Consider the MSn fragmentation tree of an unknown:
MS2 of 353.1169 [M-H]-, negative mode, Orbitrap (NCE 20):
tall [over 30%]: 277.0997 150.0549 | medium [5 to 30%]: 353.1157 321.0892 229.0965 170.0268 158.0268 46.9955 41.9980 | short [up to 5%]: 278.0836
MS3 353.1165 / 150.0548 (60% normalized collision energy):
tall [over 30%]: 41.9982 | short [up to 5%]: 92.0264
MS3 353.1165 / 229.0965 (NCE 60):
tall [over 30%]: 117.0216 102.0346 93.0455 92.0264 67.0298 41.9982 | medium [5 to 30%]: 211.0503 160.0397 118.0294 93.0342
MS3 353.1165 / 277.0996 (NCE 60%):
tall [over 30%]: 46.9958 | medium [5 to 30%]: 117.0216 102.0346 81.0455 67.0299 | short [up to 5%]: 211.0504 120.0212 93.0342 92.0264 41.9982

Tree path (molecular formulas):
C16H21N2O5S-, minus C3H8O3S gives C13H13N2O2-
{"formula": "C16H22N2O5S", "smiles": "COC(=O)C(CCSC)NC(=O)CNC(=O)c1ccc(OC)cc1"}
